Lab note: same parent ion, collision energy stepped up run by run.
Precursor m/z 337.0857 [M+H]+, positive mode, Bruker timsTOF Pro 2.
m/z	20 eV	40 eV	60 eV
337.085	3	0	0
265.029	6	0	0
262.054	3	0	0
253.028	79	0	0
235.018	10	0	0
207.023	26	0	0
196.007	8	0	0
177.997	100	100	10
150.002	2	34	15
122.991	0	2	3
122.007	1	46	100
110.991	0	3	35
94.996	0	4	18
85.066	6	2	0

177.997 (C8H4NO2S+) dominates at low energy and 122.007 (C6H4NS+) at high energy.
1. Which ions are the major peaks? 253.028 C10H9N2O4S+, 235.018 C10H7N2O3S+, 207.023 C9H7N2O2S+, 177.997 C8H4NO2S+, 150.002 C7H4NOS+, 122.007 C6H4NS+
2. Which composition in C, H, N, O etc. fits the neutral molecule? C15H16N2O5S
3. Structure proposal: O=C(O)CN(C(=O)c1ncoc1-c1cccs1)C1CCOCC1
